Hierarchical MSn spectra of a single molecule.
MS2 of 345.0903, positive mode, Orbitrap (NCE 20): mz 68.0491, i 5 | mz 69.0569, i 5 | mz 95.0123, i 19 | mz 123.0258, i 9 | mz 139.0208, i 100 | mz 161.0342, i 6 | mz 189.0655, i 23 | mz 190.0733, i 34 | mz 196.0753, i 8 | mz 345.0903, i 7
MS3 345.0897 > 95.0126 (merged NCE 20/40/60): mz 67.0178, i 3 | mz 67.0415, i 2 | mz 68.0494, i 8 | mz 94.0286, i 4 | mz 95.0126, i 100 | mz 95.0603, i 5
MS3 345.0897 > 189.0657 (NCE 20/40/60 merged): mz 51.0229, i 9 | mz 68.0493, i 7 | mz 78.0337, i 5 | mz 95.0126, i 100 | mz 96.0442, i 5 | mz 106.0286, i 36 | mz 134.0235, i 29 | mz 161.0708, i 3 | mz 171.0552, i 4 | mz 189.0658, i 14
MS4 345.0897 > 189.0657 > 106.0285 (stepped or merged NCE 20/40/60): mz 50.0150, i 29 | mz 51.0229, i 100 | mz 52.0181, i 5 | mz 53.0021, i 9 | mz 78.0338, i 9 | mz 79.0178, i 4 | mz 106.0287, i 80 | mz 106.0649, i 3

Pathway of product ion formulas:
C17H17N2O4S+ -(C7H8O2S)-> C10H9N2O2+ -(C4H5NO)-> C6H4NO+
Fragmented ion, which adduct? [M+H]+. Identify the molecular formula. C17H16N2O4S. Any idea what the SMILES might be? Cc1ccc(S(=O)(=O)c2nc(-c3ccco3)oc2NC2CC2)cc1.
